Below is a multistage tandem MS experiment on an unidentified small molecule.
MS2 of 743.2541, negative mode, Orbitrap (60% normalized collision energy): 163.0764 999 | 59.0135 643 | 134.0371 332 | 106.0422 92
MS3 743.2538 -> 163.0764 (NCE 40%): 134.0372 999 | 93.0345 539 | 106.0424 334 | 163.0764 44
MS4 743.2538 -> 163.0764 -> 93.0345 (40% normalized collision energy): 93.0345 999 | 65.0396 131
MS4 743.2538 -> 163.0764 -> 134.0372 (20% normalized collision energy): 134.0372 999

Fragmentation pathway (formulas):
C37H43O16- -(C27H32O14)-> C10H11O2- -(C4H6O)-> C6H5O-
C37H43O16- -(C27H32O14)-> C10H11O2- -(C2H5)-> C8H6O2-
adduct	[M-H]-
formula	C37H44O16
smiles	CC(=O)OC(C)C(O)(Cc1ccc(O)cc1)C(=O)OC(C)C(O)(Cc1ccc(O)cc1)C(=O)OCc1ccc(OC2OC(CO)C(O)C(O)C2O)cc1
